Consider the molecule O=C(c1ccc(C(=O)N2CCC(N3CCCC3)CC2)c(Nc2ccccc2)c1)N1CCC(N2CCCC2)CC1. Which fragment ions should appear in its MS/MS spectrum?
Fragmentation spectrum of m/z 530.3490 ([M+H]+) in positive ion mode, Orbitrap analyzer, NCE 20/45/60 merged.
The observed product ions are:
#peak_mz  intensity  Ion
72.081  0.08  C4H10N+
84.081  0.19  C5H10N+
110.096  0.68  C7H12N+
124.112  0.06  C8H14N+
153.139  0.14  C9H17N2+
155.154  0.47  C9H19N2+
194.060  0.16  C13H8NO+
196.076  0.04  C13H10NO+
222.055  1.00  C14H8NO2+
305.129  0.04  C19H17N2O2+
376.203  0.19  C23H26N3O2+
530.350  0.12  C32H44N5O2+
